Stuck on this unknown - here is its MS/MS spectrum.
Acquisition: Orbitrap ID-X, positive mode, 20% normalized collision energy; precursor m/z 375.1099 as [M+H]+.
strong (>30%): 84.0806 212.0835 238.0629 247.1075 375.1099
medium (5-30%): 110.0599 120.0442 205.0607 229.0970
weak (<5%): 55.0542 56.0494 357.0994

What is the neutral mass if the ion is [M+H]+? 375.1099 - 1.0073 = 374.1026 Da.
With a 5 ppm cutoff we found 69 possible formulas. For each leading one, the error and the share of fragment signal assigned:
C17H15FN4O5 -0.1 ppm, 100%
C15H17F3N4O2S +0.5 ppm, 100%
C13H14N10O2S +1.2 ppm, 100%
C18H19N2O5P -1.4 ppm, 100%
C19H19ClN2O4 -1.9 ppm, 100%
Fragment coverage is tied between C19H19ClN2O4 and C17H15FN4O5; the assignment is C19H19ClN2O4 (-1.9 ppm, RDBE 11).
Assign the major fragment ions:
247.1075 C13H15N2O3+, loss of C6H5ClO
238.0629 C12H13ClNO2+, loss of C7H7NO2
229.0970 C13H13N2O2+, loss of C6H7ClO2
212.0835 C11H15ClNO+, loss of C8H5NO3
205.0607 C10H9N2O3+, loss of C9H11ClO
120.0442 C7H6NO+, loss of C12H14ClNO3
110.0599 C6H8NO+, loss of C13H12ClNO3
84.0806 C5H10N+, loss of C14H10ClNO4; tetrahydropyridinium (piperidine type)
56.0494 C3H6N+, loss of C16H14ClNO4
Identified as O=C(O)c1cccc(NC(=O)N2CCC(Oc3ccccc3Cl)CC2)c1 (molecular formula C19H19ClN2O4).
